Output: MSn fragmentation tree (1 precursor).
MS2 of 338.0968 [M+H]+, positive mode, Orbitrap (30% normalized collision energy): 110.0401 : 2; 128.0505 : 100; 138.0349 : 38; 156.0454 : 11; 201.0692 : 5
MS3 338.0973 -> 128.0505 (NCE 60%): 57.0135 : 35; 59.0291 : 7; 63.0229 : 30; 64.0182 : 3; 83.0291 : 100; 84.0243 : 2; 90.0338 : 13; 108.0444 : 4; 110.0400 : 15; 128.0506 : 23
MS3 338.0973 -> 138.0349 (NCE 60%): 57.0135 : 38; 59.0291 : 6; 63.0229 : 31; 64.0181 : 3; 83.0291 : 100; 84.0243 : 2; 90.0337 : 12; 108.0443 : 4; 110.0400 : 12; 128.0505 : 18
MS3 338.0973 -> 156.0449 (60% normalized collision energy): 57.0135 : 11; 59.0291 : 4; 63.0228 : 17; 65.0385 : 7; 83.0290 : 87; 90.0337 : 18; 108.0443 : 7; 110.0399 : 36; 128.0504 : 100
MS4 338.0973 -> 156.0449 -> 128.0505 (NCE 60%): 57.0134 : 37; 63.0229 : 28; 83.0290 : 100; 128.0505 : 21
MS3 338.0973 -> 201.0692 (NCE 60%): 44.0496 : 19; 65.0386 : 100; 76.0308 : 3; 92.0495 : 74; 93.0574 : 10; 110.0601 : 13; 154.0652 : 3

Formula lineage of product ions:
C15H17FN3O3S+ -(C8H12N2O2S)-> C7H5FNO+
C15H17FN3O3S+ -(C7H4FNO)-> C8H13N2O2S+
{"formula": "C15H16FN3O3S", "smiles": "CN(C)S(=O)(=O)c1cccc(NC(=O)Cc2ccc(F)cn2)c1"}
